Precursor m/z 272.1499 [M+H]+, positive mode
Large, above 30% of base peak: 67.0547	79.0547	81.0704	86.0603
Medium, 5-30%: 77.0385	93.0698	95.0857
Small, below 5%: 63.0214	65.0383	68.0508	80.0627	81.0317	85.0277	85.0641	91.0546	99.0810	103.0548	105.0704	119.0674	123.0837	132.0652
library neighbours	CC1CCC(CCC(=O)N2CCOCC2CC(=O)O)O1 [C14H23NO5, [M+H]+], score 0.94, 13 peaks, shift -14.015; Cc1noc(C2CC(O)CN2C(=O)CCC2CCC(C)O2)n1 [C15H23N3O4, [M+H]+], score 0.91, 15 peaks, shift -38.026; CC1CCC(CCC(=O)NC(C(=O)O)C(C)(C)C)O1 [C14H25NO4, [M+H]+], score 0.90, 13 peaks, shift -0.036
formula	C13H21NO5
groups	carboxylic acid; amide; morpholine
name	4-[3-(5-methyloxolan-2-yl)propanoyl]morpholine-3-carboxylic acid
smiles	CC1CCC(CCC(=O)N2CCOCC2C(=O)O)O1
instrument	Bruker timsTOF Pro 2
collision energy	60 eV
ccs	160.4
